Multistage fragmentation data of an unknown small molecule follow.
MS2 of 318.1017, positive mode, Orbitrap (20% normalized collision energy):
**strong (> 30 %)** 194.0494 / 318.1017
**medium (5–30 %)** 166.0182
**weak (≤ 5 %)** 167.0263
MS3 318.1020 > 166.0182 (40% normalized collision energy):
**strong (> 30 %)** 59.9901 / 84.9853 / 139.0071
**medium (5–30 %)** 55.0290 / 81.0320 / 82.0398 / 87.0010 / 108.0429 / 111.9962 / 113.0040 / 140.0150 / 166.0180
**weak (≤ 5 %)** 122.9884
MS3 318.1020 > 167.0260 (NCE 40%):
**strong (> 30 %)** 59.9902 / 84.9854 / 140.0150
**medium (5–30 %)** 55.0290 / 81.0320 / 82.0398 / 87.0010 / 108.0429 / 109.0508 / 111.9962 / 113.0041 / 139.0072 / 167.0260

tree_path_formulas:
C14H16N5O2S+ -(C9H12O2)-> C5H4N5S+
C14H16N5O2S+ -(C9H11O2)-> C5H5N5S+
Ion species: [M+H]+. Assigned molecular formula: C14H15N5O2S. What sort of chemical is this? Organoheterocyclic compounds / Imidazopyrimidines. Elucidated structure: COc1ccccc1OCCSc1nc2ncnc(N)c2[nH]1.
